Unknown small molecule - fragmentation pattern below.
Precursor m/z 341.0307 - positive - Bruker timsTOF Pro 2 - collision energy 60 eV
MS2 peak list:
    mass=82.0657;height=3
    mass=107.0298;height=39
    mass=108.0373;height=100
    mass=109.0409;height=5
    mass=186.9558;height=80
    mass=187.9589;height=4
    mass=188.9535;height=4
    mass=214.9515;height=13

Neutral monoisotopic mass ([M+H]+): 341.0307 - 1.0073 = 340.0234 Da
Elemental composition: C14H14BrFN2O2, +3.4 ppm, RDBE 8.
Fragment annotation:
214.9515 C8H5BrFO+, loss of C6H10N2O
186.9558 C7H5BrF+, loss of C7H10N2O2
108.0373 C7H5F+, loss of C7H10BrN2O2
107.0298 C7H4F+, loss of C7H11BrN2O2
82.0657 C5H8N+, loss of C9H7BrFNO2
Substructure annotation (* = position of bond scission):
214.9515 *C(=O)c1cc(F)cc(Br)c1C
186.9558 *c1cc(F)cc(Br)c1C
108.0373 *c1cc(F)cc(*)c1C
107.0298 *c1cc(F)cc(*)c1C
The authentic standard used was 3-bromo-N-[(2-ethyl-1,3-oxazol-4-yl)methyl]-5-fluoro-2-methylbenzamide, C14H14BrFN2O2, SMILES CCc1nc(CNC(=O)c2cc(F)cc(Br)c2C)co1.
